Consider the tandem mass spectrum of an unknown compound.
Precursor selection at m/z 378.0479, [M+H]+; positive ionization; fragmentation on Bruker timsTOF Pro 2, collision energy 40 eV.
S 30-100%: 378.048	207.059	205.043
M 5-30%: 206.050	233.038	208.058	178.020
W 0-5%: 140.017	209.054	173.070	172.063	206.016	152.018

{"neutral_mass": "377.0401", "formula": "C17H13ClFN3O2S", "rdbe": "12", "groups": "amide, benzene ring, thiophene, pyrimidine, aryl fluoride, aryl chloride", "smiles": "c1(=O)c2c(C)c(C(=O)Nc3ccc(F)c(Cl)c3)sc2nc2n1CCC2"}
